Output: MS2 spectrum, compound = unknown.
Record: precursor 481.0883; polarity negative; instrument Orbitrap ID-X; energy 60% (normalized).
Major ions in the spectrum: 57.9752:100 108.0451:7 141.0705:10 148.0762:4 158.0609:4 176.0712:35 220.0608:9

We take [M-H]-, so the intact neutral weighs 481.0883 + 1.0073 = 482.0956 Da.
Of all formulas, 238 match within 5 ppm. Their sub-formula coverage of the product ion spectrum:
C22H19ClF4N4S +0.1 ppm, 100%
C15H22N4O12S +0.2 ppm, 100%
C24H22N2O5S2 -3.0 ppm, 100%
Peak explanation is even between C24H22N2O5S2 and C15H22N4O12S. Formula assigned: C24H22N2O5S2 (-3.0 ppm, RDBE 15).
Product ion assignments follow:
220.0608 C11H10NO4-, loss of C13H11NOS2
176.0712 C10H10NO2-, loss of C14H11NO3S2
158.0609 C10H8NO-, loss of C14H13NO4S2
148.0762 C9H10NO-, loss of C15H11NO4S2
108.0451 C6H6NO-, loss of C18H15NO4S2
57.9752 CNS-, loss of C23H21NO5S
The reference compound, CC(=Cc1ccccc1)C=C1SC(=S)N(CCCC(=O)Nc2ccc(C(=O)O)c(O)c2)C1=O, has the formula C24H22N2O5S2.
Can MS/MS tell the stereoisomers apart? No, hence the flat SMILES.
